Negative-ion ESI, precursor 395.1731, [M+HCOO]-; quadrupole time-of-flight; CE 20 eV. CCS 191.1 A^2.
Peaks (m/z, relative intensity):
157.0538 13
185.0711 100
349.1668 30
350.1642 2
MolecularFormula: C20H22N4O2. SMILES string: c1(=O)ccc(-c2ccccc2)nn1CC(=O)NCC1CCC(C#N)CC1.
